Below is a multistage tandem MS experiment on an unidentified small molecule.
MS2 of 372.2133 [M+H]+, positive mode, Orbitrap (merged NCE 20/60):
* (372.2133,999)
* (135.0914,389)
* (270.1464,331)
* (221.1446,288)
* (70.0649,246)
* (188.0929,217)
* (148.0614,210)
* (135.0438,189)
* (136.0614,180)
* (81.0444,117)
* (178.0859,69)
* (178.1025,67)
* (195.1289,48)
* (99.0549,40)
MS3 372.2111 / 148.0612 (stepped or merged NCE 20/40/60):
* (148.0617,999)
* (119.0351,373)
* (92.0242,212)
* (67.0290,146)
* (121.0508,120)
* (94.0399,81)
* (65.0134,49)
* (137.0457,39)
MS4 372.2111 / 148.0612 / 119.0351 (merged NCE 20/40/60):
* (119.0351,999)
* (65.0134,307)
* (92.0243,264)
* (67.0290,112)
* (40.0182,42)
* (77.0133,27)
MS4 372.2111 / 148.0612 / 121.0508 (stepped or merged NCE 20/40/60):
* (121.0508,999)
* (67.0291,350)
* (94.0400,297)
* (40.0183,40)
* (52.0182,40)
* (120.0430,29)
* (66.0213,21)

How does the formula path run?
C18H26N7O2+, minus C12H20N2O2 gives C6H6N5+, minus CH3N gives C5H3N4+
C18H26N7O2+, minus C12H20N2O2 gives C6H6N5+, minus CHN gives C5H5N4+
So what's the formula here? C18H25N7O2
Structure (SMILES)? C1(c2ccn[nH]2)CCCN(c2ncnc3c2ncn3CC(C)(CO)CO)C1
